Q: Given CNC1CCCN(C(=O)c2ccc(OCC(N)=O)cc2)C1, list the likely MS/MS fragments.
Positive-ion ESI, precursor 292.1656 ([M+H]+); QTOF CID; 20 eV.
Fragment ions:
Dominant (> 30 %): [178.0507 [C9H8NO3+]	292.1661 [C15H22N3O3+]]
Intermediate (5–30 %): [261.1242 [C14H17N2O3+]	179.0482	121.0293 [C7H5O2+]]
Minor (≤ 5 %): [262.1212 [C13H16N3O3+]	84.0821 [C5H10N+]]
CCS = 176.7
